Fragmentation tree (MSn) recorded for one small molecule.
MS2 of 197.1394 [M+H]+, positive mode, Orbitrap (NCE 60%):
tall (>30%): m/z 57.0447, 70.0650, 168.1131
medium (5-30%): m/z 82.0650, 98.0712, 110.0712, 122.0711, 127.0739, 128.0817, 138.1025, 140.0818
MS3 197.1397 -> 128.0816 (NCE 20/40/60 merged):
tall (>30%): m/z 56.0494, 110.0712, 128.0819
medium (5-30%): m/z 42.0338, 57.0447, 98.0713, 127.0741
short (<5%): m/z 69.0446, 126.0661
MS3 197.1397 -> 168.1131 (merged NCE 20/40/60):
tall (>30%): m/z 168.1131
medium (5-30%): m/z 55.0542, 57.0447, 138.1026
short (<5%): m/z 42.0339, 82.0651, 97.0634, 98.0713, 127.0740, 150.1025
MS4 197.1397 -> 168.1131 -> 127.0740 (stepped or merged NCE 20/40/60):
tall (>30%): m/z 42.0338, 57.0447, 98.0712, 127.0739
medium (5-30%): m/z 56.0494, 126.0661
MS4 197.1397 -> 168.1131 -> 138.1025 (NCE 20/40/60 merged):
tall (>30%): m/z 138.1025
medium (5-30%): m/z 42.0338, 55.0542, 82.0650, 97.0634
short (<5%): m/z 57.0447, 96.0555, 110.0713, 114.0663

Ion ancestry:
C9H17N4O+ -(C4H7N)-> C5H10N3O+
C9H17N4O+ -(CH3N)-> C8H14N3O+ -(C3H5)-> C5H9N3O+
C9H17N4O+ -(CH3N)-> C8H14N3O+ -(CH2O)-> C7H12N3+
Proposed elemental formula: C9H16N4O. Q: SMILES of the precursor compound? Cn1c(CO)nnc1C1CCCNC1.
